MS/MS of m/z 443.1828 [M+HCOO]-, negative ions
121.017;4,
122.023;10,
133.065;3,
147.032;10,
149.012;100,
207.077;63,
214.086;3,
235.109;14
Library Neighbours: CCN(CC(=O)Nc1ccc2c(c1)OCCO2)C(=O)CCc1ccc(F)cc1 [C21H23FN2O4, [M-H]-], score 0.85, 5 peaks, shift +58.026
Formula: C22H26N2O5
Smiles: CCN(CC(=O)Nc1ccc2c(c1)OCCO2)C(=O)CCc1ccccc1OC
Instrument: Bruker timsTOF Pro 2
Collision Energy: 60 eV
Ccs: 287.6
